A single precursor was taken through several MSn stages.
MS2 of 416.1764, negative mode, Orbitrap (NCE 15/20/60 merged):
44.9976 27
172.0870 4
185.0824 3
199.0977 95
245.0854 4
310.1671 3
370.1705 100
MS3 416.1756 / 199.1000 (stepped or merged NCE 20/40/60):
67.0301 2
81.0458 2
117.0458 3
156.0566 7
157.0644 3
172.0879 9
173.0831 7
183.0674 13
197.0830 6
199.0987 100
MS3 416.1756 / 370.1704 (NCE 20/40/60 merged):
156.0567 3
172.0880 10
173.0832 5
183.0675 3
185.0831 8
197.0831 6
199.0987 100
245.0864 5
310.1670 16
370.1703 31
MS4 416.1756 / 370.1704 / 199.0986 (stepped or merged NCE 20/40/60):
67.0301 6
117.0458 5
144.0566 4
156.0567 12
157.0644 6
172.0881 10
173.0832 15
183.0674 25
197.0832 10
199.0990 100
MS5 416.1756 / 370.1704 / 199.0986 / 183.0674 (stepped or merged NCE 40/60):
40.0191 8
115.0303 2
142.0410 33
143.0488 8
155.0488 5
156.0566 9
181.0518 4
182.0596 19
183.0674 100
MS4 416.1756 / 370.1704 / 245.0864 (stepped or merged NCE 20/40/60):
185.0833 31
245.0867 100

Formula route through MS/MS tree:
C20H26N5O3S-, minus C9H15NO3S gives C11H11N4-
C20H26N5O3S-, minus CH2O2 gives C19H24N5OS-, minus C8H13NOS gives C11H11N4-, minus CH4 gives C10H7N4-
C20H26N5O3S-, minus CH2O2 gives C19H24N5OS-, minus C7H11NO gives C12H13N4S-
1. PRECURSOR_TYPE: [M+HCOO]-
2. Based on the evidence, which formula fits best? C19H25N5OS
3. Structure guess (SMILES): O=C(Cn1ccnc1-c1ccnc(N2CCSCC2)c1)NC1CCCC1
